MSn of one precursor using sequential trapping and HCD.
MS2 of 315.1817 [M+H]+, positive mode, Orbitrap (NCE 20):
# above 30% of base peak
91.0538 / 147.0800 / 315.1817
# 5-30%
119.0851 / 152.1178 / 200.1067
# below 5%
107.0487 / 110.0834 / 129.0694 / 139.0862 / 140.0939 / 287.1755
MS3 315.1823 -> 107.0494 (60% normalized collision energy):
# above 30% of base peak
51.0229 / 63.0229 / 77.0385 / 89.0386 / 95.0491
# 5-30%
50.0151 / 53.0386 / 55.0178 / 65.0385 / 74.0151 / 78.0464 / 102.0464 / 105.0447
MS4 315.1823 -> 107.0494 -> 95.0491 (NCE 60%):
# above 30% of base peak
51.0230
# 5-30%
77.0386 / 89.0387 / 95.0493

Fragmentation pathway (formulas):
C17H23N4O2+ -(C10H16N4O)-> C7H7O+ -(C)-> C6H7O+
- Proposed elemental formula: C17H22N4O2
- What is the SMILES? c1ccc(OC2CC2)c(Cn2cc(CN3CCOCC3)nn2)c1
